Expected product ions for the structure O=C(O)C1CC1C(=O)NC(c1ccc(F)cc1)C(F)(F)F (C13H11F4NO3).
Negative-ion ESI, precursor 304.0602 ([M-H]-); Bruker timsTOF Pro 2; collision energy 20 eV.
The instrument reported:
180.027 45
190.031 15
216.047 85
220.058 100
244.041 46
260.070 13
284.054 40
304.060 86
